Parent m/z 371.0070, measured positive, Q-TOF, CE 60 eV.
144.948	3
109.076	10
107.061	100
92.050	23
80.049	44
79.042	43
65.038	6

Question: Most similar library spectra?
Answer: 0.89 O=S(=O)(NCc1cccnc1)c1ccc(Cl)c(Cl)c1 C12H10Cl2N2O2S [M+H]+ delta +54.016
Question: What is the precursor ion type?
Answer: [M+H]+
Question: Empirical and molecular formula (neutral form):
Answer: C14H15BrN2O3S
Question: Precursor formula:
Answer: C14H16BrN2O3S+
Question: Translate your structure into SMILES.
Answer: CCOc1ccc(Br)cc1S(=O)(=O)NCc1cccnc1
